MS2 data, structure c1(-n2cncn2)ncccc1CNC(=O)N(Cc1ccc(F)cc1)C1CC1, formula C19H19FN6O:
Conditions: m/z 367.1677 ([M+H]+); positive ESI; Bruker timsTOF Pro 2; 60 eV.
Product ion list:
83.0296 (int. 10) 104.0504 (int. 2) 105.0454 (int. 6) 109.0458 (int. 100) 132.0566 (int. 8) 159.0673 (int. 9)
Collision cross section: 185.8
